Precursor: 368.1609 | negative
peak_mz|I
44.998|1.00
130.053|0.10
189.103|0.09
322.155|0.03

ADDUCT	[M+HCOO]-
FORMULA	C19H21N3O2
FRAGMENTS	189.103 C11H13N2O-, 130.053 C8H6N2-
SMILES	COCCn1ccc2c(NC(=O)NCc3ccccc3)cccc21
INSTRUMENT	Orbitrap ID-X, MSn scans merged into one pseudo-MS2
COLLISION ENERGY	merged NCE 15/20/40/60
